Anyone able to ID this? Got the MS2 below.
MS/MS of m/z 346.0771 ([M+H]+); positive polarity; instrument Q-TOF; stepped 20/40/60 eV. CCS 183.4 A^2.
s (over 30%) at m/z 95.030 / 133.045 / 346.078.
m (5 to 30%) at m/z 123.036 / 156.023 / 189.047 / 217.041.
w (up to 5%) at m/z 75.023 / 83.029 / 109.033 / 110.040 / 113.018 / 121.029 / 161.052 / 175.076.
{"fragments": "217.041 C11H6FN2O2+, 156.023 C5H6N3OS+, 95.030 C6H4F+", "formula": "C15H12FN5O2S", "rdbe": "12", "smiles": "n1nc(CC)sc1NC(=O)c1ccc(=O)n(-c2ccc(F)cc2)n1"}
